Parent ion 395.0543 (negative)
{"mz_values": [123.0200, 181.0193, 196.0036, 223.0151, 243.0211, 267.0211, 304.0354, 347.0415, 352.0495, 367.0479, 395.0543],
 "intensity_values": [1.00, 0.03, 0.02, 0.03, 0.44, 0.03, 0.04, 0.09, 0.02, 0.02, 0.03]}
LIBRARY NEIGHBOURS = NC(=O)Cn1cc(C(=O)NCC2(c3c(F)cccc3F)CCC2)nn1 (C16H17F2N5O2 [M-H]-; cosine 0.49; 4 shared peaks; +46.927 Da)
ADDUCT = [M-H]-
FORMULA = C15H11F3N6O2S
FRAGMENTS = 347.0415 C15H9F2N4O2S-; 243.0211 C10H6F3N2S-; 123.0200 C5H3N2O2-
SMILES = Cc1sc(NC(=O)c2cn(CC(N)=O)nn2)nc1-c1c(F)cc(F)cc1F
INSTRUMENT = Bruker timsTOF Pro 2
COLLISION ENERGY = 20 eV
CCS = 195.9
